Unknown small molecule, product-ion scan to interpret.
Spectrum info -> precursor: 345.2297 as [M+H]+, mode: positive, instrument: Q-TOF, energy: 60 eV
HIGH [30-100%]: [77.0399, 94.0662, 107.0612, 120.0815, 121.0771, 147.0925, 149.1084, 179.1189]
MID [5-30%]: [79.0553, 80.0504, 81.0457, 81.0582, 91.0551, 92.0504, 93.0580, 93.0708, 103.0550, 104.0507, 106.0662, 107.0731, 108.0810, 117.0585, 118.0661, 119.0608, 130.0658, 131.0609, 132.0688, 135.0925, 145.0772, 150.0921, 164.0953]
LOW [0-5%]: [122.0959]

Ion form [M+H]+; neutral M computed as 345.2297 - 1.0073 = 344.2224.
Tolerance 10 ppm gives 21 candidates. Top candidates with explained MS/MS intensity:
C12H28N10S +1.5 ppm, 96%
C19H28N4O2 +3.5 ppm, 100%
C14H26F2N8 -7.0 ppm, 96%
C12H25FN10O +8.0 ppm, 96%
The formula C19H28N4O2 best accounts for the observed fragments, at +3.5 ppm and RDBE 8.
Identify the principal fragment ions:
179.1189 C10H15N2O+, loss of C9H14N2O
149.1084 C9H13N2+, loss of C10H16N2O2
147.0925 C9H11N2+, loss of C10H18N2O2
135.0925 C8H11N2+, loss of C11H18N2O2
132.0688 C8H8N2+, loss of C11H21N2O2
121.0771 C7H9N2+, loss of C12H20N2O2
120.0815 C8H10N+, loss of C11H19N3O2
107.0612 C6H7N2+, loss of C13H22N2O2
80.0504 C5H6N+, loss of C14H23N3O2
Putative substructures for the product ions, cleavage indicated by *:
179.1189 *C1CCCc2cnn(CCOC)c21
149.1084 *CCn1ncc2c1C(*)CCC2
147.0925 *CCn1ncc2c1C(*)CCC2
135.0925 *Cn1ncc2c1C(*)CCC2
The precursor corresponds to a C19H28N4O2 species with structure C(COC)n1ncc2c1C(NC(=O)c1cc(CC(C)C)c[nH]1)CCC2.
